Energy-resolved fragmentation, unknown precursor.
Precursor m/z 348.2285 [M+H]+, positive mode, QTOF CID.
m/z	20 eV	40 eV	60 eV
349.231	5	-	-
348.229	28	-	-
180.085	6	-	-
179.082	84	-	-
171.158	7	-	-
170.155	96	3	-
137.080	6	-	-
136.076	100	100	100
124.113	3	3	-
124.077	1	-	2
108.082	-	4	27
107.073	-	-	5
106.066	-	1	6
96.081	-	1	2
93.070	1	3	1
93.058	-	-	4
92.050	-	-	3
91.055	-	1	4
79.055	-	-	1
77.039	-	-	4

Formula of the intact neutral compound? C19H29N3O3. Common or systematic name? 1-[(1,6-dimethyl-2-oxo-1,2-dihydropyridin-3-yl)methyl]-3-{3-ethoxyspiro[3.3]heptan-1-yl}-3-methylurea. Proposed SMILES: CCOC1CC(N(C)C(=O)NCc2ccc(C)n(C)c2=O)C12CCC2.
